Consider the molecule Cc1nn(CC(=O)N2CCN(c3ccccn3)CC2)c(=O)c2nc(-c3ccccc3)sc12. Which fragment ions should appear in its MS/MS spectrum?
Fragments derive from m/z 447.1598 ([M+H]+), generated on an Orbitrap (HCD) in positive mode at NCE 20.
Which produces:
strong (>30%): 284.0490
medium (5-30%): 447.1592 256.0540 164.1182
